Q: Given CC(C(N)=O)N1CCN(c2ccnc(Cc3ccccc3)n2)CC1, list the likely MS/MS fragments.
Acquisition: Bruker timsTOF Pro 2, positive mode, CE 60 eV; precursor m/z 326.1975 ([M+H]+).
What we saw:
69.0446 (95), 81.0446 (71), 91.0549 (535), 95.0607 (163), 118.0653 (68), 121.0767 (150), 169.0768 (999), 171.0907 (183), 183.0901 (94), 184.0908 (290), 185.1079 (276), 186.1061 (125), 198.1032 (883), 200.1173 (97), 210.1031 (65), 212.1188 (688), 214.1319 (95), 226.1344 (114), 238.1343 (242), 253.1448 (58)
Collision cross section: 185.6
